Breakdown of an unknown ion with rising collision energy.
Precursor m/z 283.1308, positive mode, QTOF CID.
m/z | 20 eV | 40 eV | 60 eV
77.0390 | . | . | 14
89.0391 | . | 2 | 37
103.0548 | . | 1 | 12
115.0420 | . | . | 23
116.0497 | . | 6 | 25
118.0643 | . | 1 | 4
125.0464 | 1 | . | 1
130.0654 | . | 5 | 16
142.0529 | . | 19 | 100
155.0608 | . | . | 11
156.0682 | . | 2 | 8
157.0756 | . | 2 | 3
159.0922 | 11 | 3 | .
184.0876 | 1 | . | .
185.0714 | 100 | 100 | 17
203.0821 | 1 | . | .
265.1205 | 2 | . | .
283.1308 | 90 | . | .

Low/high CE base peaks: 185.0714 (C11H9N2O+) / 142.0529 (C9H6N2+).
Q: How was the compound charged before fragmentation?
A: [M+H]+
Q: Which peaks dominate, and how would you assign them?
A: 185.0714 C11H9N2O+; 159.0922 C10H11N2+; 155.0608 C10H7N2+; 142.0529 C9H6N2+; 77.0390 C6H5+
Q: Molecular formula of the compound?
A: C14H14N6O
Q: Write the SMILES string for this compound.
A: Cc1cc(C(=O)Nc2nncn2C)nn1-c1ccccc1
